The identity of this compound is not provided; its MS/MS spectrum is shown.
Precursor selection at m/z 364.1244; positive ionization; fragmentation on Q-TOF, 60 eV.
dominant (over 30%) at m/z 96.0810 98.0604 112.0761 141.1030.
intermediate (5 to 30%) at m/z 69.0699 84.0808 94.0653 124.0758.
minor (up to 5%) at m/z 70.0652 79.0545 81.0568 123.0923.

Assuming [M+H]+, subtracting the adduct gives 364.1244 - 1.0073 = 363.1171 Da for the neutral.
Elemental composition C16H18FN5O2S (+1.7 ppm, RDBE 10), picked from 96 formulas within 10 ppm.
Annotated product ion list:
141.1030 C7H13N2O+, loss of C9H6FN3OS
124.0758 C7H10NO+, loss of C9H9FN4OS
112.0761 C6H10NO+, loss of C10H9FN4OS
98.0604 C5H8NO+, loss of C11H11FN4OS
96.0810 C6H10N+, loss of C10H9FN4O2S
94.0653 C6H8N+, loss of C10H11FN4O2S
84.0808 C5H10N+, loss of C11H9FN4O2S; tetrahydropyridinium (piperidine type)
69.0699 C5H9+, loss of C11H10FN5O2S
Each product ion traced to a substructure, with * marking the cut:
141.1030 *CN1CCC(C(N)=O)CC1
124.0758 *CN1CCC(C(*)=O)CC1
96.0810 *CN1CCC(*)CC1
84.0808 *C1CCN(*)CC1
In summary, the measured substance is NC(=O)C1CCN(Cc2nnc(C(=O)Nc3ccc(F)cc3)s2)CC1, of composition C16H18FN5O2S.
